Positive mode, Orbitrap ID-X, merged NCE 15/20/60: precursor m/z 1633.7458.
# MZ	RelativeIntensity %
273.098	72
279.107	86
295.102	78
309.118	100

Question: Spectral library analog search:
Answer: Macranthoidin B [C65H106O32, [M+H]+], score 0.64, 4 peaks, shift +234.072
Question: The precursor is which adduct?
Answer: [M+H]+
Question: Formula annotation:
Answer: C74H120O39
Question: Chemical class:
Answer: Lipids and lipid-like molecules > Prenol lipids > Terpene glycosides
Question: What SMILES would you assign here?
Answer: CC1OC(OC2C(OC(=O)C34CCC(C)(C)CC3C3=CCC5C6(C)CCC(OC7OC(COC8OCC(O)C(O)C8OC8OCC(O)C(O)C8O)C(O)C(O)C7O)C(C)(C)C6CCC5(C)C3(C)CC4O)OC(CO)C(O)C2O)C(OC2OC(CO)C(O)C(O)C2O)C(O)C1OC1OCC(O)C(OC2OCC(O)C(O)C2O)C1O
Question: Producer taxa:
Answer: Gleditsia sinensis
